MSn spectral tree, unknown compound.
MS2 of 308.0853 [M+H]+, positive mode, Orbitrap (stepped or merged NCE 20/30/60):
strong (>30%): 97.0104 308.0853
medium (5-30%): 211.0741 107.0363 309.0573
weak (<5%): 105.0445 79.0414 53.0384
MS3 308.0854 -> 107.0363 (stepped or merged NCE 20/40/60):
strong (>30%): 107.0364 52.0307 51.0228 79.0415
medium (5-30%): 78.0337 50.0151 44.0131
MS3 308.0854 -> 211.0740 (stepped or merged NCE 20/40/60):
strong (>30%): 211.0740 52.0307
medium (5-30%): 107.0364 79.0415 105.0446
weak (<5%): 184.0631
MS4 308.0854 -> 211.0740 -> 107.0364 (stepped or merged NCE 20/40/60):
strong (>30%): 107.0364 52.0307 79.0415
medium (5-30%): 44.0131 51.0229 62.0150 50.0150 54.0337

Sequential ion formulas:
C17H14N3OS+ -(C5H5S)-> C12H9N3O+
1. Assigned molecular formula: C17H13N3OS
2. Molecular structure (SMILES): c1ccsc1CNc1ccc2oc(-c3cccnc3)nc2c1
